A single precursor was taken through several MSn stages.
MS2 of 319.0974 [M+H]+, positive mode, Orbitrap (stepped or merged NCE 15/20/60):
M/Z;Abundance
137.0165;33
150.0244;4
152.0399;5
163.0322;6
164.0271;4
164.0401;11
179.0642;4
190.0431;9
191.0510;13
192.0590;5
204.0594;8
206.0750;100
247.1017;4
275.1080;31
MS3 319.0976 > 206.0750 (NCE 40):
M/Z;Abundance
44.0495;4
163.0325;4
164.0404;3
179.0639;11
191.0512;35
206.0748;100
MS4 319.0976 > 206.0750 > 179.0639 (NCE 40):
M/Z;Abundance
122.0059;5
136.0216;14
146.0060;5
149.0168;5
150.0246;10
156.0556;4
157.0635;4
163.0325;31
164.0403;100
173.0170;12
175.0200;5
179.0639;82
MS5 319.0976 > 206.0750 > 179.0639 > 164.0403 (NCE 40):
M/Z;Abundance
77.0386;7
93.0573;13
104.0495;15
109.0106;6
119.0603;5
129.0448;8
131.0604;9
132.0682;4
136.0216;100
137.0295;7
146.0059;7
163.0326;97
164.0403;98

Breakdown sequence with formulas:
C13H15N6O2S+ -(C3H3N3O2)-> C10H12N3S+ -(CHN)-> C9H11N2S+ -(CH3)-> C8H8N2S+
Question: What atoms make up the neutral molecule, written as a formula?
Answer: C13H14N6O2S
Question: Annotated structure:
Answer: CCc1cc2c(NCCn3cc(C(=O)O)nn3)ncnc2s1
